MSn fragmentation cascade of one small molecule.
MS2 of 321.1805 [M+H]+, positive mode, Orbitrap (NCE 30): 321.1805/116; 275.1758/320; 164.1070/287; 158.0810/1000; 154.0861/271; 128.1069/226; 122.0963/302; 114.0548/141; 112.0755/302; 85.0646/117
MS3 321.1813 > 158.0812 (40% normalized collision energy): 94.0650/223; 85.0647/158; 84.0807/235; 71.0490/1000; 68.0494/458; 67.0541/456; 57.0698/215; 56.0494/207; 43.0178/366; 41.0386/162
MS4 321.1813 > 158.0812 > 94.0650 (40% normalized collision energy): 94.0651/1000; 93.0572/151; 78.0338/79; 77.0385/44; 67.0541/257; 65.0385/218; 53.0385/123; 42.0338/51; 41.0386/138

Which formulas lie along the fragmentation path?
C17H25N2O4+ -(C10H13NO)-> C7H12NO3+ -(CH4O3)-> C6H8N+
Question: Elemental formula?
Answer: C17H24N2O4
Question: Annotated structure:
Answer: CCc1ccccc1NC(=O)CC(NCC1CCCO1)C(=O)O
Question: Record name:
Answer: 4-(2-ethylanilino)-4-oxo-2-(oxolan-2-ylmethylamino)butanoic acid
